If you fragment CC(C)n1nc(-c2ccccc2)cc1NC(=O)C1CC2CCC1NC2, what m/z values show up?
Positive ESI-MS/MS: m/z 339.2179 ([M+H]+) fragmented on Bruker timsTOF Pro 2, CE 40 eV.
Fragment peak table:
strong (>30%): 110.0968 [C7H12N+] 138.0918 [C8H12NO+] 160.0875 [C9H10N3+] 202.1345 [C12H16N3+]
medium (5-30%): 93.0704 [C7H9+] 94.0656 [C6H8N+] 95.0861 [C7H11+]
weak (<5%): 92.0501 [C6H6N+] 120.0812 [C8H10N+] 262.1345 [C17H16N3+] 279.1613 [C17H19N4+] 297.1726 [C17H21N4O+] 339.2187 [C20H27N4O+]
